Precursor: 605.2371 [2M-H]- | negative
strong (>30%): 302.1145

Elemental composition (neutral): C15H17N3O4
Which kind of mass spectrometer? Bruker timsTOF Pro 2
Which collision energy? 20 eV
Collision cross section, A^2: 236.7
